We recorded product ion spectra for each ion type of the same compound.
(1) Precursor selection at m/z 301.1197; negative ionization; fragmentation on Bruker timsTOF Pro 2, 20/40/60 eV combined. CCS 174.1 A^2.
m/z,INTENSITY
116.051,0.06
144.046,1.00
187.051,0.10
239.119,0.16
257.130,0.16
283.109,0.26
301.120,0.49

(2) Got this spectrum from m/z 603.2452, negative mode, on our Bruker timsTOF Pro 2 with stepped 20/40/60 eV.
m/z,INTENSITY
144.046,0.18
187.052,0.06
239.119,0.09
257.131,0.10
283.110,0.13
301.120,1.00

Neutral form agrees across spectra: 302.1270 from 301.1197 as [M-H]-; 302.1262 from 603.2452 as [2M-H]-.
Formula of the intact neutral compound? C16H18N2O4. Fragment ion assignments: from the [M-H]- precursor, 283.109 C16H15N2O3-; 257.130 C15H17N2O2-; 239.119 C15H15N2O-; 187.051 C10H7N2O2-; 144.046 C9H6NO-. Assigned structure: CC(C)(CCC(=O)O)NC(=O)c1cc2ccccc2c(=O)[nH]1. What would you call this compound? 4-methyl-4-[(1-oxo-1,2-dihydroisoquinolin-3-yl)formamido]pentanoic acid.
